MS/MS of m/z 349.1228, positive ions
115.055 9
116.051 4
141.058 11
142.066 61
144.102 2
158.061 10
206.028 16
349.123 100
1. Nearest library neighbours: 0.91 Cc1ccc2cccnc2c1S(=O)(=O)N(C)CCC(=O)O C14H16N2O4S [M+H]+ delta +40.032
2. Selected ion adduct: [M+H]+
3. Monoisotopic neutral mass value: 348.1144
4. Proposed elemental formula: C17H20N2O4S
5. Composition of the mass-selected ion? C17H21N2O4S+
6. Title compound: 3-methyl-1-[(7-methylquinolin-8-yl)sulfonyl]piperidine-4-carboxylic acid
7. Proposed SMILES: OC(=O)C1CCN(S(=O)(=O)c2c(C)ccc3cccnc23)CC1C
8. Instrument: Bruker timsTOF Pro 2
9. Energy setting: stepped 20/40/60 eV
10. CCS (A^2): 175.6
